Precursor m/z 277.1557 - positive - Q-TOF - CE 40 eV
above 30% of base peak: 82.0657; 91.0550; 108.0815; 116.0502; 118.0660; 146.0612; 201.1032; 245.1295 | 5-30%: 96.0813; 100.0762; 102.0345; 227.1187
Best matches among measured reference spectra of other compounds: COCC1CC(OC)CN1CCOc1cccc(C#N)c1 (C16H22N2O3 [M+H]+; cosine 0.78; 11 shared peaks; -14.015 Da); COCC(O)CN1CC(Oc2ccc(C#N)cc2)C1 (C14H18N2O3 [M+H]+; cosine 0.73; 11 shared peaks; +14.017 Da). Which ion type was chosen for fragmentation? [M+H]+. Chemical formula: C15H20N2O3. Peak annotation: 201.1032 C12H13N2O+; 146.0612 C9H8NO+; 118.0660 C8H8N+; 108.0815 C7H10N+; 91.0550 C7H7+. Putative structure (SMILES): COC1CC(CO)N(CCOc2cccc(C#N)c2)C1.
